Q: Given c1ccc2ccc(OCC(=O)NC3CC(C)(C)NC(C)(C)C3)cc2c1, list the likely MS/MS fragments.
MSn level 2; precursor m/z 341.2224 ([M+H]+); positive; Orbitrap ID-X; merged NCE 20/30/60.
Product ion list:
high [above 30% of base peak]: 58.0649 [C3H8N+] 123.1166 [C9H15+] 268.1332 [C17H18NO2+] 341.2221 [C21H29N2O2+] | mid [5-30%]: 81.0695 [C6H9+] 84.0805 [C5H10N+] 96.0804 [C6H10N+] 129.0696 [C10H9+] 157.0646 [C11H9O+] 324.1957 [C21H26NO2+] | low [below 5%]: 57.0695 [C4H9+] 67.0538 [C5H7+] 69.0695 [C5H9+] 79.0538 [C6H7+] 95.0852 [C7H11+] 121.0280 145.0647 [C10H9O+] 155.0601 200.1179 202.0864 [C12H12NO2+]
